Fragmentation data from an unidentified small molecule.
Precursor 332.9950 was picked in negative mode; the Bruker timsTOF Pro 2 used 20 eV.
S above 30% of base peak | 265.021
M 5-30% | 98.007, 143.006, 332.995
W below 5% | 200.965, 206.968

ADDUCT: [M-H]-
FORMULA: C12H12ClFN2O2S2
SMILES: Cc1cnc(CNS(=O)(=O)Cc2cc(Cl)ccc2F)s1
